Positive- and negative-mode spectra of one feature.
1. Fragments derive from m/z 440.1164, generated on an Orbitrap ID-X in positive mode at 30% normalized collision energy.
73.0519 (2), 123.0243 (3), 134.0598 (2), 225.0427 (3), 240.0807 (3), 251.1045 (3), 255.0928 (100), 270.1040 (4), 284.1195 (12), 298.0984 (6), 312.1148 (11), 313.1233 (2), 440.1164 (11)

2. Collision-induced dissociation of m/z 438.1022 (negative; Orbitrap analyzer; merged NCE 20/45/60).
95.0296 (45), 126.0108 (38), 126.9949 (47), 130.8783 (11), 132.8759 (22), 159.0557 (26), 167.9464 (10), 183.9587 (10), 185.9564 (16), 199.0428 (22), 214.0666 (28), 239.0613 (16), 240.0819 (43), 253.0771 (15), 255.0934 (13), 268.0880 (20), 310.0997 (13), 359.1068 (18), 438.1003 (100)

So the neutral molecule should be 439.1091 from 440.1164 as [M+H]+, 439.1095 from 438.1022 as [M-H]-.
formula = C23H19ClFN3O3
fragments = from the [M+H]+ precursor, 298.0984 C16H13FN3O2+; 284.1195 C16H15FN3O+; 270.1040 C15H13FN3O+; 255.0928 C15H12FN2O+
smiles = c1(F)cccc(C(=O)Nc2ccc(C(C)=NNC(=O)COc3ccccc3Cl)cc2)c1
